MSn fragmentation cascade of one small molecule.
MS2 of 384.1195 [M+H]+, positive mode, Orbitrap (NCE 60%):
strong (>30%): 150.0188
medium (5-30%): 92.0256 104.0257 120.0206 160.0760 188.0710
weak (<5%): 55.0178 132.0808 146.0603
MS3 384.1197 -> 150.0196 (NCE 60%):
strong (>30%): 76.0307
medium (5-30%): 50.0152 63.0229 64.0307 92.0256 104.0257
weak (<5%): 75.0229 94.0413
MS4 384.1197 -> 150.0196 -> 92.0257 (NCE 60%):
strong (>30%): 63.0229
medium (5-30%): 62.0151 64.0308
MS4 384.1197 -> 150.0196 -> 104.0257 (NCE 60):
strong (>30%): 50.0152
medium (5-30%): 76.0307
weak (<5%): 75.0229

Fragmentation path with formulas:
C19H18N3O6+ -(C12H14N2O3)-> C7H4NO3+ -(CNO2)-> C6H4O+
C19H18N3O6+ -(C12H14N2O3)-> C7H4NO3+ -(NO2)-> C7H4O+
Determine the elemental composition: C19H17N3O6. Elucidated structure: O=C(O)c1ccccc1NC(=O)C1CCCN1C(=O)c1ccc([N+](=O)[O-])cc1.
